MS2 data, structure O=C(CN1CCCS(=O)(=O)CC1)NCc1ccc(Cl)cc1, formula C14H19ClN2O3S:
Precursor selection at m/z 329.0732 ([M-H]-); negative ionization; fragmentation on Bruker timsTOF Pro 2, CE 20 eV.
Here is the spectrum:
63.9632 <66> = O2S- | 90.9863 <176> = C2H3O2S- | 223.0649 <47> = C11H12ClN2O- | 223.0685 <21> | 265.1124 <1000> = C14H18ClN2O- | 303.0574 <91> = C12H16ClN2O3S- | 329.0737 <742> = C14H18ClN2O3S-
